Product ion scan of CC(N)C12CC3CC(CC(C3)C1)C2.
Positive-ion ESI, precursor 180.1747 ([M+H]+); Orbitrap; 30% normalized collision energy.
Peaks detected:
81.0696 18 C6H9+
93.0696 3 C7H9+
95.0852 2 C7H11+
107.0852 6 C8H11+
121.1009 4 C9H13+
135.1165 3 C10H15+
163.1478 100 C12H19+
180.1746 12 C12H22N+
